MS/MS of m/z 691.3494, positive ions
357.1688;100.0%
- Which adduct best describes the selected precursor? [2M+Na]+
- What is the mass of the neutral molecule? 334.1794
- Molecular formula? C20H22N4O
- Peak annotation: 357.1688 C20H22N4NaO+
- Which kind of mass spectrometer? Bruker timsTOF Pro 2
- Collision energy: 20/40/60 eV combined
- Collision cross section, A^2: 268.0
